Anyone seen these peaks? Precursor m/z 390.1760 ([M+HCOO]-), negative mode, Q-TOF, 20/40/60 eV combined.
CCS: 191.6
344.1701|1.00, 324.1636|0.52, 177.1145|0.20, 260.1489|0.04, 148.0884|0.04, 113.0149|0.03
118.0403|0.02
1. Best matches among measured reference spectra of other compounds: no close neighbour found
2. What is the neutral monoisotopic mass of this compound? 345.1776
3. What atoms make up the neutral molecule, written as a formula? C15H22F3N5O
4. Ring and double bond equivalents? 6
5. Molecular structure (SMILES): CC(C(=O)N1CCC(Nc2cccnn2)CC1)N(C)CC(F)(F)F
